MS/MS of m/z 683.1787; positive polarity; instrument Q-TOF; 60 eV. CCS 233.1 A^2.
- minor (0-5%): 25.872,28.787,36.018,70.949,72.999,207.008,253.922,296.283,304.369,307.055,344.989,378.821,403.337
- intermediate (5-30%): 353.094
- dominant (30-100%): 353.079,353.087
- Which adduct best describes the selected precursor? [2M+Na]+
- Neutral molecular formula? C13H13F3N4O3
- Structure, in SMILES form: Nc1nnc(C2CCCN(C(=O)c3ccoc3C(F)(F)F)C2)o1
